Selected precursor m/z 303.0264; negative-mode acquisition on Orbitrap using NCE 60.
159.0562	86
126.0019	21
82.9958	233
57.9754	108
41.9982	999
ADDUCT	[M-H]-
FORMULA	C14H12N2O2S2
FRAGMENTS	82.9958 C4H3S-, 57.9754 CNS-, 41.9982 CNO-
RDBE	10
SMILES	CC(=O)c1cccc(NC(=S)NC(=O)c2cccs2)c1
